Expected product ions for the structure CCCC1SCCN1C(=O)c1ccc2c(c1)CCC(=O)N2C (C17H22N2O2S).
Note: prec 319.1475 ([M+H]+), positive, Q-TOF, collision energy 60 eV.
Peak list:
strong (>30%): 117.0575 132.0810 188.0713 91.0545 160.0761
medium (5-30%): 115.0544 131.0727 142.0651 103.0543 130.0654 105.0697 116.0523
